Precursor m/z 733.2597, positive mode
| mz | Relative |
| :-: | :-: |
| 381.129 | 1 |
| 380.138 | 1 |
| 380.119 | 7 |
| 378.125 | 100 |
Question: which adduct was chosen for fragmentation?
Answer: [2M+Na]+
Question: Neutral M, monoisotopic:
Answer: 355.1354
Question: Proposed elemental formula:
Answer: C19H21N3O2S
Question: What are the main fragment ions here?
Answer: 378.125 C19H21N3NaO2S+
Question: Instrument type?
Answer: Bruker timsTOF Pro 2
Question: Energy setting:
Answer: 40 eV
Question: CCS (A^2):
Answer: 268.7
